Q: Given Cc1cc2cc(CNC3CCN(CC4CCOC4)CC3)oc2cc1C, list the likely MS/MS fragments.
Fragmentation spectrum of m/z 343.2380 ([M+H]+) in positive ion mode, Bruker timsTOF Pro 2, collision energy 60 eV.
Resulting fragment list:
Peak m/z	abundance	annotation
159.0811	100	C11H11O+
91.0544	20	C7H7+
116.0623	17	C9H8+
144.0575	14	C10H8O+
115.0547	11	C9H7+
129.0707	5	C10H9+
131.0860	5	C10H11+
158.0728	3	C11H10O+
128.0621	2	C10H8+
Collision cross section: 182.7
